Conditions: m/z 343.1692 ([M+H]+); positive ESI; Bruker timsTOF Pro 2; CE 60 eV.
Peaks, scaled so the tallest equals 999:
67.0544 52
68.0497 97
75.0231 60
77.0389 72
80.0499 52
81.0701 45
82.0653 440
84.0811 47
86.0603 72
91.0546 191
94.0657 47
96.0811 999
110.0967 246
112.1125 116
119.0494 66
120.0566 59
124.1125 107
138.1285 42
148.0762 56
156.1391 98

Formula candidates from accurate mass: C16H26N2O4S (+1.7 ppm), C11H21F3N6O3 (-2.3 ppm), C14H23FN6OS (-5.5 ppm), C11H24F2N6O2S (-8.8 ppm); 54 CHNOPSFCl formulas within 10 ppm. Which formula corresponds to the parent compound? C16H26N2O4S. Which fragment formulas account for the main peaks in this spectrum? 156.1391 C9H18NO+, 124.1125 C8H14N+, 112.1125 C7H14N+, 110.0967 C7H12N+, 96.0811 C6H10N+, 91.0546 C7H7+, 82.0653 C5H8N+, 68.0497 C4H6N+. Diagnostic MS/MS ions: 77.0389 = phenyl. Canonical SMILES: CCCC1(CO)CCN(CCOc2ccc(S(N)(=O)=O)cc2)C1.
